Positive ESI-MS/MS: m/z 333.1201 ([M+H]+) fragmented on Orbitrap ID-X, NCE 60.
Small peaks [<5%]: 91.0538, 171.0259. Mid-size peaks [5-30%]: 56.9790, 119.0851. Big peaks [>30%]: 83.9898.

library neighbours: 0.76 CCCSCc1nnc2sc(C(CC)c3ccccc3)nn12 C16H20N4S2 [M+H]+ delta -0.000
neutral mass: 332.1129
formula: C16H20N4S2
smiles: CCCSCc1nnc2sc(Cc3ccc(C)c(C)c3)nn12
